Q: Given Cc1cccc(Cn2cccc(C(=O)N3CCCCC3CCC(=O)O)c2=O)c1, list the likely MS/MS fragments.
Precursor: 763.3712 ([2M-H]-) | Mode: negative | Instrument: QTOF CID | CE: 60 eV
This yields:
198.0922 161
224.0707 54
293.2024 56
337.1922 113
381.1809 999
CCS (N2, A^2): 272.2
